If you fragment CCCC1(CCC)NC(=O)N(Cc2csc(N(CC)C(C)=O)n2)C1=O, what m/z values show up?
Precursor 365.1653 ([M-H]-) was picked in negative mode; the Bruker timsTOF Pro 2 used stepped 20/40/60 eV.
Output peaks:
	365.1662|100
	183.1141|70
	323.1549|24
	111.0197|19
	251.0596|10
	293.0716|7
	139.0506|6
	322.1132|5
	251.0656|4
	323.1108|3
